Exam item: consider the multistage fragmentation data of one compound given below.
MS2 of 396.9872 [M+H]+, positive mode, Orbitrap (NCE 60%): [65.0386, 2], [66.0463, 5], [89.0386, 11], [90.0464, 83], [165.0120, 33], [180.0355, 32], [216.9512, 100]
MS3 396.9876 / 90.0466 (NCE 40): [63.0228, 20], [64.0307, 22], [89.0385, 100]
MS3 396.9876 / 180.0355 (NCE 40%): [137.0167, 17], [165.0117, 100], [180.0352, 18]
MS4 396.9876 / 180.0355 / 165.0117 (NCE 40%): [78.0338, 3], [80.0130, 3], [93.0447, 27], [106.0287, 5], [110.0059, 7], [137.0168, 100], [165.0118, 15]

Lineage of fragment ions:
C15H14IN2OS+, minus C8H8IN2OS gives C7H6+
C15H14IN2OS+, minus C7H6I gives C8H8N2OS+, minus CH3 gives C7H5N2OS+
formula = C15H13IN2OS
smiles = COc1ccc2nc(SCc3cccc(I)c3)[nH]c2c1
name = 2-{[(3-IODOPHENYL)METHYL]SULFANYL}-5-METHOXY-1H-1,3-BENZODIAZOLE
